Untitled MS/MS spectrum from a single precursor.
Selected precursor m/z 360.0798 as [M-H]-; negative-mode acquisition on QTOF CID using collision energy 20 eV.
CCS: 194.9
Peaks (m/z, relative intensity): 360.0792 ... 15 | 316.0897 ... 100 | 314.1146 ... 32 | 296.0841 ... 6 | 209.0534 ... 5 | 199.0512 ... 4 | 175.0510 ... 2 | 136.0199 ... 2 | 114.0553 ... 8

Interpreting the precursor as [M-H]- gives M = 360.0798 + 1.0073, i.e. 361.0871 Da.
Elemental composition C17H13F2N3O4 (-0.9 ppm, RDBE 12), picked from 116 formulas within 10 ppm.
Given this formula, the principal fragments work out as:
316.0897 C16H12F2N3O2-, loss of carbon dioxide (CO2)
296.0841 C16H11FN3O2-, loss of CHFO2
209.0534 C10H7F2N2O-, loss of C7H5NO3
199.0512 C11H7N2O2-, loss of C6H5F2NO2
114.0553 C5H8NO2-, loss of C12H4F2N2O2
Fragments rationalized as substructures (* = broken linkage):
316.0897 *c1ccc(C(=O)NC2CCN(c3c(F)cccc3F)C2=O)cn1
209.0534 *NC1CCN(c2c(F)cccc2F)C1=O
We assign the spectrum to 5-{[1-(2,6-difluorophenyl)-2-oxopyrrolidin-3-yl]carbamoyl}pyridine-2-carboxylic acid, formula C17H13F2N3O4, SMILES O=C(NC1CCN(c2c(F)cccc2F)C1=O)c1ccc(C(=O)O)nc1.
A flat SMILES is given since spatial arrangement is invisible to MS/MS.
